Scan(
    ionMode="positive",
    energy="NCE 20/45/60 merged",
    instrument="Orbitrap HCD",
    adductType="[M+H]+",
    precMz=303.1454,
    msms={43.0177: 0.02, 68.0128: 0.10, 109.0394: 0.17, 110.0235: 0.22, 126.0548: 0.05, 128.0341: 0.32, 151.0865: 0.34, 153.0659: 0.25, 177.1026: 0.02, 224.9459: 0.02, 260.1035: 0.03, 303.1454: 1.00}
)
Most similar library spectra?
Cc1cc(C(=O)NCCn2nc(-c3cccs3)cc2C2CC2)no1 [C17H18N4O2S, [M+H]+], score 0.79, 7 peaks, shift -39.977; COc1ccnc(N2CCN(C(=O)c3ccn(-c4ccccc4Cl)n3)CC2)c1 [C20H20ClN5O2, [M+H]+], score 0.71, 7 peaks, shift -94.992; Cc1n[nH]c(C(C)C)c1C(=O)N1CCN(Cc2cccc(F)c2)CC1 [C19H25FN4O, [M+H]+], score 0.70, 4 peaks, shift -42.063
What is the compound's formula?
C15H18N4O3
Present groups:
amide, methoxy, pyridine, piperazine
Elucidated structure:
COc1ccnc(N2CCN(C(=O)c3ncoc3C)CC2)c1
